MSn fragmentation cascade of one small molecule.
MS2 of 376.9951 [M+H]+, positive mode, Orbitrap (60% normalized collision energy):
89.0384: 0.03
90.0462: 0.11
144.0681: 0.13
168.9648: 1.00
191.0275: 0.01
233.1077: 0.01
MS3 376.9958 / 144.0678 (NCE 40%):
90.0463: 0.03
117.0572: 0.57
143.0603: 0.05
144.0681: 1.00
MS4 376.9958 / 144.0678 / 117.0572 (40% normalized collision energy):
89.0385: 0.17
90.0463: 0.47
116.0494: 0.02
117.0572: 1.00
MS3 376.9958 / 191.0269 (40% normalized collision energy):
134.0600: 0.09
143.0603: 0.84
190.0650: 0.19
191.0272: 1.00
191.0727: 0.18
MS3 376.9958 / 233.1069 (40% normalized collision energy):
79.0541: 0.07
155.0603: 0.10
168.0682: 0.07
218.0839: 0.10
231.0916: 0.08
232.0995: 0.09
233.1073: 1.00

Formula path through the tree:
C16H14BrN2O2S+, minus C7H6BrO2S gives C9H8N2+, minus CHN gives C8H7N+
C16H14BrN2O2S+, minus C7H7BrO gives C9H7N2OS+
formula: C16H13BrN2O2S
smiles: O=S(=O)(Cc1ccc(Br)cc1)Nc1cccc2cccnc12
name: (4-bromophenyl)-N-(8-quinolinyl)methanesulfonamide
